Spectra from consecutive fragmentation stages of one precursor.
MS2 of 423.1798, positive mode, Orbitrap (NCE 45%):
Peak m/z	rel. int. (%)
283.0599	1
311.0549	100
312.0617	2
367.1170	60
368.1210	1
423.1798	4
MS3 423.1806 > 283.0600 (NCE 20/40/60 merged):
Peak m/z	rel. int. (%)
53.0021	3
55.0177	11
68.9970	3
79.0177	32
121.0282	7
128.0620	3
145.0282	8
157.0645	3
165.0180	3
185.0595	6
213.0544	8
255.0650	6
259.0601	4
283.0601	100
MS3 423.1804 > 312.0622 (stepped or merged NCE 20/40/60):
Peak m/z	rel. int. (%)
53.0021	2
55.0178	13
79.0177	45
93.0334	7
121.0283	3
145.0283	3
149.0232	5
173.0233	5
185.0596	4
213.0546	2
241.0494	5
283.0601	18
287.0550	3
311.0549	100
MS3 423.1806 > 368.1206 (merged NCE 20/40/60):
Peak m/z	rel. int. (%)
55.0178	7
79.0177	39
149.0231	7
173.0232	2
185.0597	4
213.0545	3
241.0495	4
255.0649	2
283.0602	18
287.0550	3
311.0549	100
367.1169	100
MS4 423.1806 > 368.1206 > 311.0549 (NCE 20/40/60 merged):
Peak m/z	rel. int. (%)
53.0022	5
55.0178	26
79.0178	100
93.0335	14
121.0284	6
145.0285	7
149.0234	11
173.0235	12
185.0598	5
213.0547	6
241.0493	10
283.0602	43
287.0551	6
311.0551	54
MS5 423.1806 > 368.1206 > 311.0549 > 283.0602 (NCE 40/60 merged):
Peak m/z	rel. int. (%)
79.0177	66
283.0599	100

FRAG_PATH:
C25H27O6+ -(C9H16O)-> C16H11O5+
C25H27O6+ -(C8H15)-> C17H12O6+
Question: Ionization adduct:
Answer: [M+H]+
Question: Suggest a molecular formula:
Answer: C25H26O6
Question: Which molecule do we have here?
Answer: Epimedokoreanin B
Question: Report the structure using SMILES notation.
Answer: CC(C)=CCc1cc(-c2cc(=O)c3c(O)cc(O)c(CC=C(C)C)c3o2)cc(O)c1O
